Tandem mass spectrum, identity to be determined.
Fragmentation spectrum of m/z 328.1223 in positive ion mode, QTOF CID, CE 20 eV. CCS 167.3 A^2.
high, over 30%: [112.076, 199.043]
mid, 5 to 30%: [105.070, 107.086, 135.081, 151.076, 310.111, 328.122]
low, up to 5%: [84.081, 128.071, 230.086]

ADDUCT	[M+H]+
FORMULA	C15H21NO5S
GROUPS	carboxylic acid; methoxy; sulfonamide; benzene ring
SMILES	COc1cc(C)cc(C)c1S(=O)(=O)N(C)C1CC(C(=O)O)C1
